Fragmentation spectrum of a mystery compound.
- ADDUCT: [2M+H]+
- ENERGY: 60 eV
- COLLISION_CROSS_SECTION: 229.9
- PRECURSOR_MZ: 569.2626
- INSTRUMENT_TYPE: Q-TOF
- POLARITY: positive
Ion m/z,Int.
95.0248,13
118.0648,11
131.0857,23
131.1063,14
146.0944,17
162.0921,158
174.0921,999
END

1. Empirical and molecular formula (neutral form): C15H16N4O2
2. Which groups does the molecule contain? amide, lactam, benzene ring, pyrazole
3. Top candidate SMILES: O=C(NCc1ccc(N2CCCC2=O)cc1)c1cc[nH]n1
